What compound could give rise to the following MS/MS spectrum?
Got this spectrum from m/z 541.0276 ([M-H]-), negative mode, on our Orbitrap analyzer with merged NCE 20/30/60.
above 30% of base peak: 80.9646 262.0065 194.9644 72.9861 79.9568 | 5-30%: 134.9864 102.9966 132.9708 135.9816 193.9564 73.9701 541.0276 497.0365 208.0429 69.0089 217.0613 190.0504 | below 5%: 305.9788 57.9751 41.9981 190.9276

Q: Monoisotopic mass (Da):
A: 542.0348
Q: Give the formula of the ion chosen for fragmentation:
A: C18H17N6O8S3-
Q: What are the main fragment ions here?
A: 497.0365 C17H17N6O6S3-; 80.9646 HO3S-; 79.9568 O3S-
Q: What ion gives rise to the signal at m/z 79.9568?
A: O3S-
Q: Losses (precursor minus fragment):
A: CO2 (carbon dioxide) to 497.0365
Q: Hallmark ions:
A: 79.9568 = SO3 radical anion; 41.9981 = cyanate
Q: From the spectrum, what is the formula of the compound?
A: C18H18N6O8S3
Q: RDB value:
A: 13
Q: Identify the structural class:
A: Organoheterocyclic compounds > Lactams > Beta lactams
Q: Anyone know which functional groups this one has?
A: carboxylic acid, amide, lactam, alcohol, sulfonic acid, thioether, benzene ring
Q: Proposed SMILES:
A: O=C(O)C1=C(CSc2nnnn2CS(=O)(=O)O)CSC2C(NC(=O)C(O)c3ccccc3)C(=O)N12
Q: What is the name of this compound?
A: Cefonicid
